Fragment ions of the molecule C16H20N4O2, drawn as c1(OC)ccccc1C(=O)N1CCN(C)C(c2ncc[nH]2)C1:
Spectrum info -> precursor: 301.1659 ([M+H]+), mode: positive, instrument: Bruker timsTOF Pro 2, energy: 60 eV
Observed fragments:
strong (>30%): 77.038 135.045
medium (5-30%): 79.055 92.026 120.021
CCS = 166.9
